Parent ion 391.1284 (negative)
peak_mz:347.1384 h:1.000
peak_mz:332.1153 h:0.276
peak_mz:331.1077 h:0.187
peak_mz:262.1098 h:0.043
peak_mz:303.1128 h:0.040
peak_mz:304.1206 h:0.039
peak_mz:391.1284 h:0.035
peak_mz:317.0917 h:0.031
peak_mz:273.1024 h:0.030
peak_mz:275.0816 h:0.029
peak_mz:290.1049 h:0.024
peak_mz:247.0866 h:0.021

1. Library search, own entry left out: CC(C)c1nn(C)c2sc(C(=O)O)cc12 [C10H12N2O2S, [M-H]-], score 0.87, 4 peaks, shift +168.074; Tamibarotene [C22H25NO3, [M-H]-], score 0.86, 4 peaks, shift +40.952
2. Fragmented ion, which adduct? [M-H]-
3. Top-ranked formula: C22H20N2O5
4. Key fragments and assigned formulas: 347.1384 C21H19N2O3-; 332.1153 C20H16N2O3-; 331.1077 C20H15N2O3-
5. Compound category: Alkaloids and derivatives / Camptothecins
6. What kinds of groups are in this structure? lactone, phenol, alcohol, benzene ring, pyridine
7. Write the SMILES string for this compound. c12cc3n(c(=O)c1COC(=O)C2(O)CC)Cc1c-3nc2ccc(O)cc2c1CC
8. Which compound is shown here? 7-Ethyl-10-hydroxycamptothecin
9. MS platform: Orbitrap ID-X, MSn scans merged into one pseudo-MS2
10. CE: NCE 15/20/30/40/60 merged
